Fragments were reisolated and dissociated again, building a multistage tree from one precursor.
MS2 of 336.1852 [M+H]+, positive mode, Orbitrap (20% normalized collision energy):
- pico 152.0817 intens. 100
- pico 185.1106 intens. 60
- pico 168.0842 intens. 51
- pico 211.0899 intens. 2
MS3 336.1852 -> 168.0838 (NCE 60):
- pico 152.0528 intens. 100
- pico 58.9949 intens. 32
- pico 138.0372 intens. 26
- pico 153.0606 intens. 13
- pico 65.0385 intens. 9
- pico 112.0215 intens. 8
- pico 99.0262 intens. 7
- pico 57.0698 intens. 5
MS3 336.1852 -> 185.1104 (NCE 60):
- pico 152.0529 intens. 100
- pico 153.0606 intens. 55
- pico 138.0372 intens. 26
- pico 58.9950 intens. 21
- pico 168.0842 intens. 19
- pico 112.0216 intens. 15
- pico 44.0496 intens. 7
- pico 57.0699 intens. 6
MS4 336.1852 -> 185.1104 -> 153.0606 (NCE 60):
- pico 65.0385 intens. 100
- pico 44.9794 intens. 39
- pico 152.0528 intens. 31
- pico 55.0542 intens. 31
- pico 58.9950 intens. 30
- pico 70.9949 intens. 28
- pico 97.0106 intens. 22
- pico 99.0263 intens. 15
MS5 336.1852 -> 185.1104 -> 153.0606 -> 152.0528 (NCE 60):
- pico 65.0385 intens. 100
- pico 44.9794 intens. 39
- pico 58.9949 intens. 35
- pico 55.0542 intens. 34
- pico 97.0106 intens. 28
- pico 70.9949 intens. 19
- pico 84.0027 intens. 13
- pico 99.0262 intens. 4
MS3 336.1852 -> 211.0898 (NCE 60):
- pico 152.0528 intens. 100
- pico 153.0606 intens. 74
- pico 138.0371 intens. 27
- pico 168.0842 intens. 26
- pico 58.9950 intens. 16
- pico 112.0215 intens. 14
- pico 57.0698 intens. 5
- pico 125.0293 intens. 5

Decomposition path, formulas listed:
C16H26N5OS+ -(C7H12N4O)-> C9H14NS+
C16H26N5OS+ -(C7H9N3O)-> C9H17N2S+ -(CH6N)-> C8H11NS+ -(H)-> C8H10NS+
C16H26N5OS+ -(C6H11N3)-> C10H15N2OS+
1. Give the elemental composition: C16H25N5OS
2. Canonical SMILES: CCc1cc(NC(=O)NC(C)c2nc(C(C)(C)C)cs2)n(C)n1
